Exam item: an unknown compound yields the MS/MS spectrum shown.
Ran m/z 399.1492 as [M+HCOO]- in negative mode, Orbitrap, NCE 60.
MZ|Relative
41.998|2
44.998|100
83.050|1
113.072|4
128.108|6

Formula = C18H24ClFN2O2
Smiles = CN(CC1(O)CCCC1)C(=O)NC1CC(c2ccc(F)c(Cl)c2)C1
